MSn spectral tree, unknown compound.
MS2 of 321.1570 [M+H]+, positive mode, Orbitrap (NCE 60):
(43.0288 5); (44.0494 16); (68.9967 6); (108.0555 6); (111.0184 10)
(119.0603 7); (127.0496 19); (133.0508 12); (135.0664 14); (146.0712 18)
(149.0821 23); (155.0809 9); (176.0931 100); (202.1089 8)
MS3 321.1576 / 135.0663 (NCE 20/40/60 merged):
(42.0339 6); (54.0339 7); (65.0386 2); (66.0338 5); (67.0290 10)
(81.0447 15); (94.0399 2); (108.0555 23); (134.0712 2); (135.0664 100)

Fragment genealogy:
C16H17N8+, minus C10H10N4 gives C6H7N4+
1. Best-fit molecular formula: C16H16N8
2. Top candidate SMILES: N#Cc1ccncc1N1CCN(c2ncnc3c2ncn3C)CC1
